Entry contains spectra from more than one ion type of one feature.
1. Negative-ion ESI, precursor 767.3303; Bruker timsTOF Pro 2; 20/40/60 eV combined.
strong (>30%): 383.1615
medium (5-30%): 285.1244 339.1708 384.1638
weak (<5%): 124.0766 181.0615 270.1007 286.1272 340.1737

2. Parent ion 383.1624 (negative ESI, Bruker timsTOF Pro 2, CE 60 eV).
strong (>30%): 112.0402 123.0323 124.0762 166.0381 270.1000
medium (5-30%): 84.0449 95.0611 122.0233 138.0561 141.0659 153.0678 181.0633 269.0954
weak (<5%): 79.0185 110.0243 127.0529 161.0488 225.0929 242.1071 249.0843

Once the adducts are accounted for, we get 384.1688 from 767.3303 as [2M-H]-, 384.1697 from 383.1624 as [M-H]-.
Formula: C21H24N2O5
Fragments: from the [2M-H]- precursor, 383.1615 C21H23N2O5-, 339.1708 C20H23N2O3-, 124.0766 C7H10NO-
Smiles: Cc1oc(CN(C)C(=O)C2CC(=O)N(CCc3ccccc3)C2)cc1C(=O)O
